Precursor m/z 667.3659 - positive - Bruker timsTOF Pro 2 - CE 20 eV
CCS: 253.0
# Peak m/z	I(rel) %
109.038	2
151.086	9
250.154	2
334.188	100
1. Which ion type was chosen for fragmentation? [2M+H]+
2. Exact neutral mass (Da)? 333.1801
3. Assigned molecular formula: C16H23N5O3
4. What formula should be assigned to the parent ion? C32H47N10O6+
5. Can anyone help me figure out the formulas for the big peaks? 334.188 C16H24N5O3+; 151.086 C8H11N2O+
6. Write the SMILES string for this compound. Cc1noc(C2C(C)OCCN2C(=O)c2cnn(C(C)C)c2C)n1
